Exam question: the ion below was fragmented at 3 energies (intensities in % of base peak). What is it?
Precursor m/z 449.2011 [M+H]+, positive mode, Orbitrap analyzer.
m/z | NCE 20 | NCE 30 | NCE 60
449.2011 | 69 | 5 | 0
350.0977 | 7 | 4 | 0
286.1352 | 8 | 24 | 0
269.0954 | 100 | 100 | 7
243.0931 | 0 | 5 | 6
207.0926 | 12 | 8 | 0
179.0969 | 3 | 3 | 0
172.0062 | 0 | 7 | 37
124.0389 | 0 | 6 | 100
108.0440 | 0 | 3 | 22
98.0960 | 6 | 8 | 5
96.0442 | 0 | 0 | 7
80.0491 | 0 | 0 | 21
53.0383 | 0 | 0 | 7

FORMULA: C22H29FN4O3S
SMILES: C1CC(C)CCN1S(=O)(=O)c1cc(C(=O)N2CCN(c3ccccc3F)CC2)n(C)c1
NAME: 1-(2-FLUOROPHENYL)-4-{1-METHYL-4-[(4-METHYLPIPERIDIN-1-YL)SULFONYL]-1H-PYRROLE-2-CARBONYL}PIPERAZINE
